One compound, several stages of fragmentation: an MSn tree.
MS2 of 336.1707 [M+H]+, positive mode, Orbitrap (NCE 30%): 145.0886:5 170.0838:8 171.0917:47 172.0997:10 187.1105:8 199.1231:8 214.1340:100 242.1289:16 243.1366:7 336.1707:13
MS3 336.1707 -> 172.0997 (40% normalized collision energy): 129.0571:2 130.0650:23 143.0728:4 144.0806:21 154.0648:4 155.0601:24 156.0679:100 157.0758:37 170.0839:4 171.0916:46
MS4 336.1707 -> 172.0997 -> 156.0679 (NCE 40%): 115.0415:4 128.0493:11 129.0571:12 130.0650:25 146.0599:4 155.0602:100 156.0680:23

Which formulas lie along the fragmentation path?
C20H22N3O2+ -(C9H10NO2)-> C11H12N2+ -(CH4)-> C10H8N2+
{"formula": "C20H21N3O2", "smiles": "Cc1c(C=NNC(=O)C(C)Oc2ccccc2)c2ccccc2n1C"}
